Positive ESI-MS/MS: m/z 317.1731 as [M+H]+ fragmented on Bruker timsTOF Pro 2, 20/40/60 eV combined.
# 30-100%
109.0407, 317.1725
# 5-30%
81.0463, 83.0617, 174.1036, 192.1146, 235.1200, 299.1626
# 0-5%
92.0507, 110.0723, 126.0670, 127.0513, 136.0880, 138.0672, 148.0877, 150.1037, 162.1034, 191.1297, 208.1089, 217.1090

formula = C15H20N6O2
smiles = Cn1cncc1C(=O)NCC1CCC(c2nc(C3CC3)n[nH]2)O1
